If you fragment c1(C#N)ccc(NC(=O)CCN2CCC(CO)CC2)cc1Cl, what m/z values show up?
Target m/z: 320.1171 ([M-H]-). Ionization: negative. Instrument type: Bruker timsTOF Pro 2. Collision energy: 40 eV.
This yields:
115.029 16 C7H3N2-
151.006 100 C7H4ClN2-
191.001 19 C9H4ClN2O-
205.018 8 C10H6ClN2O-
320.117 15 C16H19ClN3O2-
